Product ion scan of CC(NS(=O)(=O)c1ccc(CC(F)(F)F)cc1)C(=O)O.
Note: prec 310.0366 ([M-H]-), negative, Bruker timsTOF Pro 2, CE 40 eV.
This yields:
68.9964:7[CF3-] 159.0428:100[C8H6F3-] 174.0534:10 175.0381:8 223.0053:28[C8H6F3O2S-] 238.0162:46[C8H7F3NO2S-]
CCS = 165.2
